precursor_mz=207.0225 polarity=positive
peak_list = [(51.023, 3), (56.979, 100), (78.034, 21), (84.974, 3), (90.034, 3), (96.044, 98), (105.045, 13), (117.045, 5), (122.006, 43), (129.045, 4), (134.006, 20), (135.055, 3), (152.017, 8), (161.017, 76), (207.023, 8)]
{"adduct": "[M+H]+", "formula": "C9H6N2O2S", "fragments": "161.017 C8H5N2S+; 78.034 C5H4N+", "smiles": "O=C(O)c1csc(-c2ccccn2)n1", "instrument": "Orbitrap ID-X", "collision_energy": "60% (normalized)"}
